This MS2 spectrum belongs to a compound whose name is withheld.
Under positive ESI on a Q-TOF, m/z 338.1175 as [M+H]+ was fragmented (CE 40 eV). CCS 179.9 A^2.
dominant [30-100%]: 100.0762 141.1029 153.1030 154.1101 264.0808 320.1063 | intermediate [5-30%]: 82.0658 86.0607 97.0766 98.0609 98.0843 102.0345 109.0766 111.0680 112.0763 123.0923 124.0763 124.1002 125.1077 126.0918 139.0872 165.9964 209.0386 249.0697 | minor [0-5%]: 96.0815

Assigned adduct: [M+H]+. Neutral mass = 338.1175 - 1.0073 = 337.1102 Da.
formula_candidates=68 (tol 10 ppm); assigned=C15H19N3O4S; error=+1.8 ppm; rdbe=8
How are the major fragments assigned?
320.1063 C15H18N3O3S+, loss of water (H2O)
264.0808 C12H14N3O2S+, loss of C3H6O2 (methyl acetate or propionic acid)
154.1101 C8H14N2O+, loss of C7H6NO3S
153.1030 C8H13N2O+, loss of C7H7NO3S
141.1029 C7H13N2O+, loss of C8H7NO3S
112.0763 C6H10NO+, loss of C9H10N2O3S
100.0762 C5H10NO+, loss of C10H10N2O3S; methylene-morpholinium
The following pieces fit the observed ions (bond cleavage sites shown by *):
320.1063 *CC12COCCN1CCN(S(=O)(=O)c1cccc(C#N)c1)C2
154.1101 *CC12COCCN1CCN(*)C2
153.1030 *CC12COCCN1CCN(*)C2
141.1029 *N1CCN2CCOCC2(*)C1
The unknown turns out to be 3-{[9a-(hydroxymethyl)-octahydropyrazino[2,1-c][1,4]oxazin-8-yl]sulfonyl}benzonitrile; its formula is C15H19N3O4S and its SMILES is N#Cc1cccc(S(=O)(=O)N2CCN3CCOCC3(CO)C2)c1.
